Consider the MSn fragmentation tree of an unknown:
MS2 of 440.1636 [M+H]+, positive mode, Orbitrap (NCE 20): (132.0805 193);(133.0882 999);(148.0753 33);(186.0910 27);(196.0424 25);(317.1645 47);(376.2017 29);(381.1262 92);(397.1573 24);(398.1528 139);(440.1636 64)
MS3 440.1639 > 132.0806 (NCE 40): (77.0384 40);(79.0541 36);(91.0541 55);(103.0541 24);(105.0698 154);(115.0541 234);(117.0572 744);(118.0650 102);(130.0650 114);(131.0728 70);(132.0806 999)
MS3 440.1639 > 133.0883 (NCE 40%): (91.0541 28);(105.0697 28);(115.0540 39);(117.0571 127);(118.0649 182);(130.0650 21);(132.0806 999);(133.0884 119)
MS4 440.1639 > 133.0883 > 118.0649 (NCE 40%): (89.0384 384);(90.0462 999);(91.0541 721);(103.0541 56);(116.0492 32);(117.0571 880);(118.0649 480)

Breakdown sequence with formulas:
C23H26N3O4S+ -(C14H16N2O4S)-> C9H10N+
C23H26N3O4S+ -(C14H15N2O4S)-> C9H11N+ -(CH3)-> C8H8N+
1. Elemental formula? C23H25N3O4S
2. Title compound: N-{3-ETHYL-4-[4-METHYL-3-(1,2,3,4-TETRAHYDROQUINOLINE-1-SULFONYL)PHENYL]-1,2-OXAZOL-5-YL}ACETAMIDE
3. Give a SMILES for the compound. CCc1noc(NC(C)=O)c1-c1ccc(C)c(S(=O)(=O)N2CCCc3ccccc32)c1
